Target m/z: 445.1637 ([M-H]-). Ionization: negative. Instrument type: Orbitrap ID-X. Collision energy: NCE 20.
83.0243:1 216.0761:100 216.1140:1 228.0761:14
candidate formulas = C12H24F6N6O5 (-0.6 ppm), C23H22N6O4 (+1.6 ppm), C20H29ClF2N4OS (-2.0 ppm), C20H35Cl2F2O2P (-2.2 ppm), C17H24F2N6O6 (-3.5 ppm); 111 CHNOPSFCl formulas within 5 ppm
formula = C23H22N6O4
groups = benzene ring, pyrimidine
smiles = Nc1c(Cc2c(N)n(Cc3ccccc3)c(=O)[nH]c2=O)c(=O)[nH]c(=O)n1Cc1ccccc1
